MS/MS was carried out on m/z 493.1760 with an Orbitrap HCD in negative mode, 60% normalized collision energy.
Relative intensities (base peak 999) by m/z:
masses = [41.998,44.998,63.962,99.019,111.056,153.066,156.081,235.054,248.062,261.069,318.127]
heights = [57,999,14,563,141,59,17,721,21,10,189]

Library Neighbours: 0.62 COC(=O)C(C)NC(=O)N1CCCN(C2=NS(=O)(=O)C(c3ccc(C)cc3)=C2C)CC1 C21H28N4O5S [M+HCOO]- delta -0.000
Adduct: [M+HCOO]-
Neutral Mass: 448.1780
Candidate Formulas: C21H28N4O5S (-0.5 ppm), C18H32ClF3N2O3S (+0.8 ppm), C20H31F2N2O3PS (+3.8 ppm), C13H26F6N4O6 (+4.8 ppm); 104 CHNOPSFCl formulas within 5 ppm
Formula: C21H28N4O5S
Diagnostic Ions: 41.998 = cyanate
Rdbe: 10
Name: ETHYL N-({1-[4-METHYL-5-(4-METHYLPHENYL)-1,1-DIOXIDO-3-ISOTHIAZOLYL]-4-PIPERIDINYL}CARBAMOYL)GLYCINATE
Smiles: CCOC(=O)CNC(=O)NC1CCN(C2=NS(=O)(=O)C(c3ccc(C)cc3)=C2C)CC1
